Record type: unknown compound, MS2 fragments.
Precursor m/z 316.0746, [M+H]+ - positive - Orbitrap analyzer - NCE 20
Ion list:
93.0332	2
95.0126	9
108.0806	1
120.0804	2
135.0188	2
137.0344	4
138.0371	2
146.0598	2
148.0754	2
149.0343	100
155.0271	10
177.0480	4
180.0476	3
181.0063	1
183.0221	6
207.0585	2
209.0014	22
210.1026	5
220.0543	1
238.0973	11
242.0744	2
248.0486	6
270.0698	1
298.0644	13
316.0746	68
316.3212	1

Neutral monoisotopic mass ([M+H]+): 316.0746 - 1.0073 = 315.0673 Da
A 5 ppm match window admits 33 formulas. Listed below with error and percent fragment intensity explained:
C14H15ClFNO4 -0.1 ppm, 38%
C15H13N3O3S -1.4 ppm, 99%
C9H14N7O2PS +1.9 ppm, 78%
C12H11F2N3O5 +2.1 ppm, 62%
C7H15ClFN7O2S -2.3 ppm, 44%
C15H13N3O3S accounts for the largest share of fragment intensity and is selected (-1.4 ppm, RDBE 11).
Main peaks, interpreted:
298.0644 C15H12N3O2S+, loss of water (H2O)
248.0486 C11H10N3O2S+, loss of C4H4O
209.0014 C8H5N2O3S+, loss of C7H9N
183.0221 C7H7N2O2S+, loss of C8H7NO
180.0476 C9H10NOS+, loss of C6H4N2O2
155.0271 C6H7N2OS+, loss of C9H7NO2
137.0344 C6H5N2O2+, loss of C9H9NOS
Bond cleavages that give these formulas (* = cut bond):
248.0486 *c1nnc(SCC(=O)Nc2ccccc2C)o1
209.0014 *C(=O)CSc1nnc(-c2ccco2)o1
183.0221 *CSc1nnc(-c2ccco2)o1
180.0476 *SCC(=O)Nc1ccccc1C
So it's Cc1ccccc1NC(=O)CSc1nnc(-c2ccco2)o1, which fits C15H13N3O3S.
